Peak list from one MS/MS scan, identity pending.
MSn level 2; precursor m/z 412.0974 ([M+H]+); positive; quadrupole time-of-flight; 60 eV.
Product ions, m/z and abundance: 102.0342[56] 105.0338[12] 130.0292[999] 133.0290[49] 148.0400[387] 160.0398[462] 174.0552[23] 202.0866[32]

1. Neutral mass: 411.0889
2. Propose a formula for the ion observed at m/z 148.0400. C8H6NO2+
3. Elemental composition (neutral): C20H17N3O5S
4. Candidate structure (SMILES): CC(C)C(C(=O)OCc1cc(=O)n2ccsc2n1)N1C(=O)c2ccccc2C1=O
